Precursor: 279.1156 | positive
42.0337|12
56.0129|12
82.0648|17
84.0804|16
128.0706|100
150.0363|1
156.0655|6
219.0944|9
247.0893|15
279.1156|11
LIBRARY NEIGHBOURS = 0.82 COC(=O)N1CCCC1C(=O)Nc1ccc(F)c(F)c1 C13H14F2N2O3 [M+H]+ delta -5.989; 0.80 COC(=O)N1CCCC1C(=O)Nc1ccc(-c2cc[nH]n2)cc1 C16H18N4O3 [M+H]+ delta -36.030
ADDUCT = [M+H]+
NEUTRAL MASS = 278.1078
FORMULA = C11H16F2N2O4
PRECURSOR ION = C11H17F2N2O4+
FRAGMENTS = 128.0706 C6H10NO2+; 84.0804 C5H10N+; 82.0648 C5H8N+
RDBE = 4
SMILES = COC(=O)N1CCCC1C(=O)N1CC(OC(F)F)C1
INSTRUMENT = Orbitrap ID-X
COLLISION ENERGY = NCE 15/20/60 merged
